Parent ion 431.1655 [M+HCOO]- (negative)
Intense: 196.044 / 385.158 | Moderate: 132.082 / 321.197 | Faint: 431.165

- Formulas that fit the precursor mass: C21H26N2O3S (+2.3 ppm), C20H28ClFO4 (+3.3 ppm), C13H23ClN10O2 (-5.4 ppm); 99 CHNOPSFCl formulas within 10 ppm
- Chemical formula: C21H26N2O3S
- Losses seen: CH2O2 (formic acid from the adduct) to 385.158
- What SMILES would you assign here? Cc1ccc(CC(C)NC(=O)N2CCS(=O)(=O)c3ccccc3C2)c(C)c1
- Which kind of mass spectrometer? Bruker timsTOF Pro 2
- Which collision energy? 20 eV
- Collision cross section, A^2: 195.4
